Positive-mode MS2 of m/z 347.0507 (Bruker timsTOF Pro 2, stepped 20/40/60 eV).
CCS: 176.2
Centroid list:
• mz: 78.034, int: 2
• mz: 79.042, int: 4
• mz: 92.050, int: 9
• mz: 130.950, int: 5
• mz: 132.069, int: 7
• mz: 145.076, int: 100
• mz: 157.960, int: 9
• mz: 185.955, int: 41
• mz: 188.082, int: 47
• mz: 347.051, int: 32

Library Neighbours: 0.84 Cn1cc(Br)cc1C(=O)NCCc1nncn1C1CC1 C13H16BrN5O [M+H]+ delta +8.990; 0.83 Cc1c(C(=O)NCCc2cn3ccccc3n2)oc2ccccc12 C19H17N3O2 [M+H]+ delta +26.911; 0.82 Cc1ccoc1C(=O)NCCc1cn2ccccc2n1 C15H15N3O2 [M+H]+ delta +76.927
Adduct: [M+H]+
Formula: C15H15BrN4O
Fragments: 188.082 C10H10N3O+; 185.955 C6H5BrNO+; 145.076 C9H9N2+
Smiles: Cn1cc(Br)cc1C(=O)NCCc1nc2ccccc2[nH]1
